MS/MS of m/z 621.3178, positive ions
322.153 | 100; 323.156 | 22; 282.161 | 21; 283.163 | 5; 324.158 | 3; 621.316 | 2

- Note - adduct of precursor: [2M+Na]+
- what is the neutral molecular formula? C17H21N3O2
- Groups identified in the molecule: amide; phenol; benzene ring; pyrazole
- Any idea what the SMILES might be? Cc1cc(C(=O)N2CCCc3cccc(O)c32)nn1C(C)C
- Which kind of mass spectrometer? Bruker timsTOF Pro 2
- CE: 20/40/60 eV combined
- Collision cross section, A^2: 252.0
